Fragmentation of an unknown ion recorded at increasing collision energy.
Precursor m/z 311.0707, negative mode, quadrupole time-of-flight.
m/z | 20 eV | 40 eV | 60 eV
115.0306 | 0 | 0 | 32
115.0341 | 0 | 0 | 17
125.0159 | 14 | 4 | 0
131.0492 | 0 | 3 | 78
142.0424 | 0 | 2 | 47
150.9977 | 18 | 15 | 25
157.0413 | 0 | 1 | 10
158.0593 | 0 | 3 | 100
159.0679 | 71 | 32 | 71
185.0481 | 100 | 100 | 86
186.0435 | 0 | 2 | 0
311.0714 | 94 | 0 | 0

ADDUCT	[M-H]-
FRAGMENTS	159.0679 C8H7N4-; 150.9977 C8H4ClO-; 125.0159 C7H6Cl-
FORMULA	C16H13ClN4O
SMILES	O=C(Cc1cccc(Cl)c1)Nc1cccc(-c2nnc[nH]2)c1
